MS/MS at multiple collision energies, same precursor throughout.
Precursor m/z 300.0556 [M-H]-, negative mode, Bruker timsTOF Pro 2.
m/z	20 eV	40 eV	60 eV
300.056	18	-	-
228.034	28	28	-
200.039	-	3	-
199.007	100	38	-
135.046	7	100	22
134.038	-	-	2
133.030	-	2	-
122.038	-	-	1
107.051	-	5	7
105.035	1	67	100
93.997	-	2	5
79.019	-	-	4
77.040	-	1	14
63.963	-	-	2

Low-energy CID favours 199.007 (C8H7O4S-), whereas high-energy CID favours 105.035 (C7H5O-).
Question: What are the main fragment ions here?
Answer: 228.034 C9H10NO4S-; 199.007 C8H7O4S-; 135.046 C8H7O2-; 105.035 C7H5O-; 77.040 C6H5-
Question: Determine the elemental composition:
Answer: C12H15NO6S
Question: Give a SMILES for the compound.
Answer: Cc1cc2c(cc1S(=O)(=O)N(C)C(C)C(=O)O)OCO2
Question: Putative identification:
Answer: 2-(N-methyl-6-methyl-1,3-dioxaindane-5-sulfonamido)propanoic acid
